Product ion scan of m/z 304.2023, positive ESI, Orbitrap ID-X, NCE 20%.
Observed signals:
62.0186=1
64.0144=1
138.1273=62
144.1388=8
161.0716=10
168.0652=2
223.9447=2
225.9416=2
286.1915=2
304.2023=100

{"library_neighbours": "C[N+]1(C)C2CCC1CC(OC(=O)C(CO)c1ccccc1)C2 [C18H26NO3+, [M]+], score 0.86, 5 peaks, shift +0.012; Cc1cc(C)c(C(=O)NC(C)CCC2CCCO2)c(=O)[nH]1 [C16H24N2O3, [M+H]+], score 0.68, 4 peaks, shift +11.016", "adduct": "[M+H]+", "candidate_formulas": "C17H25N3O2 (+1.1 ppm), C14H26FN3O3 (-2.6 ppm), C15H30NO3P (-4.3 ppm), C16H30ClNO2 (-4.9 ppm); 6 CHNOPSFCl formulas within 5 ppm", "formula": "C17H25N3O2", "smiles": "COc1cc(C)cnc1C(=O)NCC1CCN(C2CC2)CC1", "name": "N-[(1-cyclopropylpiperidin-4-yl)methyl]-3-methoxy-5-methylpyridine-2-carboxamide"}
